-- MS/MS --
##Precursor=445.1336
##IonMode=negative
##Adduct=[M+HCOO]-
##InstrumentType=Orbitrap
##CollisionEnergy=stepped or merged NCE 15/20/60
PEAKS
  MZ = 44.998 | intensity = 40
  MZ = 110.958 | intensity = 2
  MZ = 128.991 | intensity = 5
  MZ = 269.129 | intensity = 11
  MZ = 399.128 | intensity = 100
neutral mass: 400.1354
candidate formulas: C22H22ClFN2O2 (0.0 ppm), C15H21F5N4OS (-0.6 ppm), C14H24Cl2F2N6O (-0.7 ppm), C16H17FN10S (+2.9 ppm); 79 CHNOPSFCl formulas within 5 ppm
formula: C22H22ClFN2O2
smiles: O=C(NCc1ccc2c(c1)CCCN2C(=O)C1CCC1)c1cc(F)ccc1Cl
name: 2-CHLORO-N-[(1-CYCLOBUTANECARBONYL-1,2,3,4-TETRAHYDROQUINOLIN-6-YL)METHYL]-5-FLUOROBENZAMIDE
